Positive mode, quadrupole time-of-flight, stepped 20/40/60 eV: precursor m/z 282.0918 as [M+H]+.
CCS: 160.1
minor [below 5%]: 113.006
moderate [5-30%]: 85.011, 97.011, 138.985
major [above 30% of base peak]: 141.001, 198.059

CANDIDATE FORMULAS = C9H13F6NO2 (-1.9 ppm), C8H14F2N5O2P (-2.8 ppm), C12H15N3O3S (+4.0 ppm), C10H12FN7S (-4.9 ppm); 33 CHNOPSFCl formulas within 10 ppm
FORMULA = C12H15N3O3S
GROUPS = carboxylic acid, tertiary amine, thiophene
SMILES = Cc1noc(C(C)N(C)Cc2ccsc2C(=O)O)n1
